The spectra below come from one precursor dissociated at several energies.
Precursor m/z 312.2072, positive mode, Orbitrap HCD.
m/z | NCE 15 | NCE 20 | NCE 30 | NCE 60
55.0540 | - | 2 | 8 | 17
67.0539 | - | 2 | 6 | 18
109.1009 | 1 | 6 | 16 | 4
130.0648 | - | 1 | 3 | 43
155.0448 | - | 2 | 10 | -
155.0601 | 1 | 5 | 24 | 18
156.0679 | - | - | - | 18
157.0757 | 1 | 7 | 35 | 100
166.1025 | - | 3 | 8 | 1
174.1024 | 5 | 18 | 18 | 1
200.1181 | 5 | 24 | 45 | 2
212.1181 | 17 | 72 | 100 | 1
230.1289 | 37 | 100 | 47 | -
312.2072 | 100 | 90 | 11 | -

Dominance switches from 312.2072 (C19H26N3O+) to 157.0757 (C10H9N2+) across the collision energy range.
What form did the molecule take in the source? [M+H]+. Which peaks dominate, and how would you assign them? 230.1289 C13H16N3O+; 212.1181 C13H14N3+; 200.1181 C12H14N3+; 174.1024 C10H12N3+; 157.0757 C10H9N2+; 156.0679 C10H8N2+; 155.0601 C10H7N2+; 130.0648 C9H8N+. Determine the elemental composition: C19H25N3O. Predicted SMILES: c1ccc(-n2ccnc2)c(CNC2CCOC3(CCCC3)C2)c1.
